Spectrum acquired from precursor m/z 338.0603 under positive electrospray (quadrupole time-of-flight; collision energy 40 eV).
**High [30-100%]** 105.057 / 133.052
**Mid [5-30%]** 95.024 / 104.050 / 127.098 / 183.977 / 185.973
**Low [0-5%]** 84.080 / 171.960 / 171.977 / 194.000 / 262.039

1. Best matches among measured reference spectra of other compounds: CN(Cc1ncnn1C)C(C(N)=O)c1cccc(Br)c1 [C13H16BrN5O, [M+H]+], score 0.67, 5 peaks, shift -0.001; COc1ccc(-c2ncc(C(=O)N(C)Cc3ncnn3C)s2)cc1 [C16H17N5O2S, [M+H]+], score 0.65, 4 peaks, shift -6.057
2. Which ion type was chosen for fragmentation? [M+H]+
3. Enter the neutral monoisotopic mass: 337.0538
4. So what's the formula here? C13H16BrN5O
5. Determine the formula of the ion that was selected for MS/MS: C13H17BrN5O+
6. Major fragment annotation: 133.052 C6H5N4+, 105.057 C7H7N+, 104.050 C7H6N+
7. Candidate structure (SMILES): N(C(=O)Cn1nnnc1C(C)(C)C)c1ccc(Br)cc1
